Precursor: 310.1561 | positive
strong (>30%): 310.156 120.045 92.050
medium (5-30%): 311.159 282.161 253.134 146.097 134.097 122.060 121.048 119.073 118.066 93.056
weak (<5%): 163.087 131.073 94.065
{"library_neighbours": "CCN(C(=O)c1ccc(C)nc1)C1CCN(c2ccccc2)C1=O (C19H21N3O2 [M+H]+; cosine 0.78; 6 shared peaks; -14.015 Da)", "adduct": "[M+H]+", "candidate_formulas": "C8H20FN9OS (-2.4 ppm), C18H19N3O2 (+3.5 ppm), C11H16FN9O (+8.5 ppm), C15H20F5N (-9.0 ppm); 26 CHNOPSFCl formulas within 10 ppm", "formula": "C18H19N3O2", "smiles": "Cc1ccc(N2CCN(C(=O)c3ccc(C)nc3)CC2=O)cc1", "name": "1-(4-methylphenyl)-4-(6-methylpyridine-3-carbonyl)piperazin-2-one", "instrument": "Bruker timsTOF Pro 2", "collision_energy": "stepped 20/40/60 eV", "ccs": "182.6"}
